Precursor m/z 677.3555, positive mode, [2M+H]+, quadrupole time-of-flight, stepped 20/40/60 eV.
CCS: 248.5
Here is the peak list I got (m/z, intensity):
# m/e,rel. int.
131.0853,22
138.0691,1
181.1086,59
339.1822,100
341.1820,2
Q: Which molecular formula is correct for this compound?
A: C19H22N4O2
Q: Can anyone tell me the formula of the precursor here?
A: C38H45N8O4+
Q: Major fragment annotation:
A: 339.1822 C19H23N4O2+, 181.1086 C8H13N4O+, 131.0853 C10H11+
Q: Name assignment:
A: 6-[4-(1,2,3,4-tetrahydronaphthalene-1-carbonyl)piperazin-1-yl]-2,3-dihydropyridazin-3-one
Q: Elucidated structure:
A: O=C(C1CCCc2ccccc21)N1CCN(c2ccc(=O)[nH]n2)CC1
